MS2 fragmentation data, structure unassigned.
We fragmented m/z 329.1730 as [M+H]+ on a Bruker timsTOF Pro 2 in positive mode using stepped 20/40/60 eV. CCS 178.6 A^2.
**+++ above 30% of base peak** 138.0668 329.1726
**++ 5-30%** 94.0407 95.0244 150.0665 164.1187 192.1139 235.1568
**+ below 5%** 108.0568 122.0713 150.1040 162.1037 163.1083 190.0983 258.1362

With [M+H]+ as the ion type, we get M = 329.1730 - 1.0073 = 328.1657.
Of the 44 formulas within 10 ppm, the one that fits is C16H20N6O2 (+2.9 ppm, RDBE 10).
Main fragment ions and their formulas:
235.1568 C12H19N4O+, loss of C4H2N2O
192.1139 C10H14N3O+, loss of C6H7N3O
190.0983 C10H12N3O+, loss of C6H9N3O
164.1187 C9H14N3+, loss of C7H7N3O2
150.0665 C7H8N3O+, loss of C9H13N3O
138.0668 C6H8N3O+, loss of C10H13N3O
108.0568 C5H6N3+, loss of C11H15N3O2
95.0244 C4H3N2O+, loss of C12H18N4O
94.0407 C4H4N3+, loss of C12H17N3O2
Candidate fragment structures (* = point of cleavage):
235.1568 *N1CCOC(c2ccnc(N3CCCC3)n2)C1
164.1187 *C(*)c1ccnc(N2CCCC2)n1
150.0665 *CCN(C*)C(=O)c1cc[nH]n1
95.0244 *C(=O)c1cc[nH]n1
We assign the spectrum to 4-(1H-pyrazole-3-carbonyl)-2-[2-(pyrrolidin-1-yl)pyrimidin-4-yl]morpholine, formula C16H20N6O2, SMILES O=C(c1cc[nH]n1)N1CCOC(c2ccnc(N3CCCC3)n2)C1.
